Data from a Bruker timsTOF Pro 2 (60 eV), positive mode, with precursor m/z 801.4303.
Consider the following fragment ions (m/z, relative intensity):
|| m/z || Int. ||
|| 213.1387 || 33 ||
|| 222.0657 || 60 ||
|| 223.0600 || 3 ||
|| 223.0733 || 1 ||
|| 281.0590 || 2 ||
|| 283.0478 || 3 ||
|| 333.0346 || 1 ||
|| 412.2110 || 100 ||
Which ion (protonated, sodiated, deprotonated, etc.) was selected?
[2M+Na]+
Elemental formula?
C23H27N5O
Key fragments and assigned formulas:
412.2110 C23H27N5NaO+; 222.0657 C13H8N3O+; 213.1387 C14H17N2+
Resolved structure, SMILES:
CN(C(=O)NCc1ccccc1-n1cccn1)C1CCCN(c2ccccc2)C1
